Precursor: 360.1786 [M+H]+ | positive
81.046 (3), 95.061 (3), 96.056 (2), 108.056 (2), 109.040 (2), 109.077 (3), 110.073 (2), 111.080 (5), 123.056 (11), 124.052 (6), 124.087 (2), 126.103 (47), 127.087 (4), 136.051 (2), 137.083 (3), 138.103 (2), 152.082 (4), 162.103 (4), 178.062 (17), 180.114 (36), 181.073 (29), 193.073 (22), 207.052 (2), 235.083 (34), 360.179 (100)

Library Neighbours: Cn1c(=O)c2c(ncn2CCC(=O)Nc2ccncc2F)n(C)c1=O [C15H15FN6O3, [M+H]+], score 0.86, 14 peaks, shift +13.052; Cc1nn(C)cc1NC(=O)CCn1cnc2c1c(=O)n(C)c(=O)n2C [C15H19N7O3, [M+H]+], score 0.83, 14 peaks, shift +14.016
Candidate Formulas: C16H21N7O3 (+2.0 ppm), C11H30ClN7S2 (+5.7 ppm), C15H28F3NO3S (-8.0 ppm); 55 CHNOPSFCl formulas within 10 ppm
Formula: C16H21N7O3
Precursor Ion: C16H22N7O3+
Rdbe: 10
Smiles: Cc1nn(C)c(NC(=O)CCn2cnc3c2c(=O)n(C)c(=O)n3C)c1C
Name: 3-(1,3-dimethyl-2,6-dioxo-2,3,6,7-tetrahydro-1H-purin-7-yl)-N-(1,3,4-trimethyl-1H-pyrazol-5-yl)propanamide
Instrument: Bruker timsTOF Pro 2
Collision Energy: stepped 20/40/60 eV
Ccs: 187.2
